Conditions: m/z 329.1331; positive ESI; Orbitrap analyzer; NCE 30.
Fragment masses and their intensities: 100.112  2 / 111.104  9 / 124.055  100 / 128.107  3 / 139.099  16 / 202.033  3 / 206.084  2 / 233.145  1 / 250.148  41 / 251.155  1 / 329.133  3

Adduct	[M+H]+
Formula	C15H21FN2O3S
Groups	amide, aniline nitrogen, sulfonamide, benzene ring, piperidine, aryl fluoride
Smiles	c1cc(F)cc(N(CC(=O)N2CCC(C)CC2)S(C)(=O)=O)c1
